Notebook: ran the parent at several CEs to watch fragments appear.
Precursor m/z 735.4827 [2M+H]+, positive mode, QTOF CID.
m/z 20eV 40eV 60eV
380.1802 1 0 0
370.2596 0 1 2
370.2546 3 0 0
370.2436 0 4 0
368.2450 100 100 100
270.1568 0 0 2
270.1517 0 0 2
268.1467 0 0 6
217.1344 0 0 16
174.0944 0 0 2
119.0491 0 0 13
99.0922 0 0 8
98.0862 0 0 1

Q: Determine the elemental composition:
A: C21H29N5O
Q: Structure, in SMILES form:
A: c1(C(=O)N2CCCC(c3ccn[nH]3)C2)cccc(CN2CCN(C)CC2)c1
